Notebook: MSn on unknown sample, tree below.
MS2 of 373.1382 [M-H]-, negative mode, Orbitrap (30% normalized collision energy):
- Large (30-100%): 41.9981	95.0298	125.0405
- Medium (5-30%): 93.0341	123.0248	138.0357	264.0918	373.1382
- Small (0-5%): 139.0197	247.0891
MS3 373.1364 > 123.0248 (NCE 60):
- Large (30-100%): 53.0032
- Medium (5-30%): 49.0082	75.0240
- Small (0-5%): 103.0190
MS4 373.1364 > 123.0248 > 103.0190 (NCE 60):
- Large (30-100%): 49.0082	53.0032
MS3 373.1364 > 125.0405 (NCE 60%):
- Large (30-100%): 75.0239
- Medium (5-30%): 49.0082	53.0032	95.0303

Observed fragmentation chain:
C20H19F2N2O3- -(C13H15FN2O2)-> C7H4FO- -(FH)-> C7H3O-
C20H19F2N2O3- -(C13H13FN2O2)-> C7H6FO-
- what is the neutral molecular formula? C20H20F2N2O3
- Annotation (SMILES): c1cc(CONC(=O)C2CCCN(C(=O)c3ccc(F)cc3)C2)ccc1F
